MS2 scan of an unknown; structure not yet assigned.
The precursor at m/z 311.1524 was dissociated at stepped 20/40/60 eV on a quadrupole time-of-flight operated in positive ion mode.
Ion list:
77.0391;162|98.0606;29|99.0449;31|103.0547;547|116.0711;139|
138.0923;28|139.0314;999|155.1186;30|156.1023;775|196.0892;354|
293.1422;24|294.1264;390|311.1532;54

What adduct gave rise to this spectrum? [M+H]+. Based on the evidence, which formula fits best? C16H23ClN2O2. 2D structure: CC(c1ccccc1Cl)N(C(=O)CC(CN)CO)C1CC1. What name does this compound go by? 4-amino-N-[1-(2-chlorophenyl)ethyl]-N-cyclopropyl-3-(hydroxymethyl)butanamide.
